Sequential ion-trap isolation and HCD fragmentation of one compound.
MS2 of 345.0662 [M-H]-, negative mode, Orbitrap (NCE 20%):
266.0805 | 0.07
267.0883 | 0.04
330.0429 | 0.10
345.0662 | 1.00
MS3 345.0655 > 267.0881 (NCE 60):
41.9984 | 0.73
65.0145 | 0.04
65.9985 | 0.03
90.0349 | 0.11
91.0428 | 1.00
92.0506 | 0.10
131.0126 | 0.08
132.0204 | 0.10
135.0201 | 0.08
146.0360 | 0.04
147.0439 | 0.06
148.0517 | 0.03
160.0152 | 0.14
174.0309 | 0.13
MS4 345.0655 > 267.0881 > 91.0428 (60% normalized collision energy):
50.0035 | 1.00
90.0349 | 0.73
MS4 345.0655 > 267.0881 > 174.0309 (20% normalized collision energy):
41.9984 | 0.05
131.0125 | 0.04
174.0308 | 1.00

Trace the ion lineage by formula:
C15H13N4O4S- -(CH2O2S)-> C14H11N4O2- -(C8H6N3O2)-> C6H5N-
C15H13N4O4S- -(CH2O2S)-> C14H11N4O2- -(C6H7N)-> C8H4N3O2-
{"formula": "C15H14N4O4S", "smiles": "Cc1noc2ncc(NC(=O)c3cccc(NS(C)(=O)=O)c3)cc12"}
